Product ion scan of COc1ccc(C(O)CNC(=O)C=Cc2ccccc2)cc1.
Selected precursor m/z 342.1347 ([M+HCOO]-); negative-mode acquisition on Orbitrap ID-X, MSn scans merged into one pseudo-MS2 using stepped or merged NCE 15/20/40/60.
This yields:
strong (>30%): 44.9977
medium (5-30%): 130.0660 [C9H8N-] 296.1277 [C18H18NO3-]
weak (<5%): 41.9983 [CNO-] 103.0552 [C8H7-] 160.0764 [C10H10NO-]
